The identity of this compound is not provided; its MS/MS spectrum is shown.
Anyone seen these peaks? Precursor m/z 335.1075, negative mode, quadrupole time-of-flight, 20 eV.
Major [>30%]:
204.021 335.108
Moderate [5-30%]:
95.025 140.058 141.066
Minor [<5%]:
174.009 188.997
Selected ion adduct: [M-H]-. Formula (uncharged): C16H20N2O4S. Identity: 3-(2-methoxyethyl)-5-[(1,2,3,4-tetrahydronaphthalene-1-sulfonyl)methyl]-1,2,4-oxadiazole. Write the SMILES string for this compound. COCCc1noc(CS(=O)(=O)C2CCCc3ccccc32)n1.
